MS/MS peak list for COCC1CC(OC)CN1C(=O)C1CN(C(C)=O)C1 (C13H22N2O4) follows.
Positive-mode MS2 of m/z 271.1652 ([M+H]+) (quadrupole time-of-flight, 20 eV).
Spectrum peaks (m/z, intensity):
Big peaks: 158.1182 [C8H16NO2+] | Mid-size peaks: 168.1026 [C9H14NO2+], 200.1291 [C10H18NO3+], 230.1396, 271.1670 [C13H23N2O4+] | Small peaks: 114.0920 [C6H12NO+], 144.1019 [C7H14NO2+]
